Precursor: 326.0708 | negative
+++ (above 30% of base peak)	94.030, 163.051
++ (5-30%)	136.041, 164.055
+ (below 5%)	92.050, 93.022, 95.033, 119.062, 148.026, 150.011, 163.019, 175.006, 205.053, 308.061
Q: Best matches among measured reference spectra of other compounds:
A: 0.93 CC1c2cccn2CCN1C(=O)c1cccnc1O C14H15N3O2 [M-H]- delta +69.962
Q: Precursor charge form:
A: [M-H]-
Q: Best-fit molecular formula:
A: C17H14ClN3O2
Q: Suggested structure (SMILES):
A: O=C(c1cccnc1O)N1CCn2c(cc3ccc(Cl)cc32)C1
Q: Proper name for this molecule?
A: 3-{7-chloro-1H,2H,3H,4H-pyrazino[1,2-a]indole-2-carbonyl}pyridin-2-ol
Q: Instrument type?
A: Bruker timsTOF Pro 2
Q: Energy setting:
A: 40 eV
Q: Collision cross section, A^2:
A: 177.8
